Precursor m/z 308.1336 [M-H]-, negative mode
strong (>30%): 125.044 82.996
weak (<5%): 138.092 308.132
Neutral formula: C16H23NO3S
Major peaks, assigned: 125.044 C7H9S-, 82.996 C4H3S-
Proposed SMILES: CC(C)c1ccsc1C(=O)N1CCCC(CCC(=O)O)C1
Which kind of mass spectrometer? Bruker timsTOF Pro 2
Which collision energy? 40 eV
Collision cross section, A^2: 175.5
